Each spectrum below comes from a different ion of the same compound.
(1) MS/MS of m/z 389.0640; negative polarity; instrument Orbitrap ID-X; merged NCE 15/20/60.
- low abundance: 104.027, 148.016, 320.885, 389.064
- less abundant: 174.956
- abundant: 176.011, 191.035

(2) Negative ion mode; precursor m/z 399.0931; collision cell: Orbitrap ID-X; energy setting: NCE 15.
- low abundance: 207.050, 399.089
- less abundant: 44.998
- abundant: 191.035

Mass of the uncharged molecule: 354.0946 from 389.0640 as [M+Cl]-, 354.0949 from 399.0931 as [M+HCOO]-.
Q: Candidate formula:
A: C16H18O9
Q: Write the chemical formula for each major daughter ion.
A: from the [M+HCOO]- precursor, 191.035 C10H7O4-, 44.998 CHO2-
Q: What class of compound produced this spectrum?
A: Coumarin glycosides
Q: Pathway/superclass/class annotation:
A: Shikimates and Phenylpropanoids > Coumarins > Simple coumarins
Q: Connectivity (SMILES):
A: COc1cc2ccc(=O)oc2cc1OC1OC(CO)C(O)C(O)C1O
Q: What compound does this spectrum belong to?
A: Scopolin
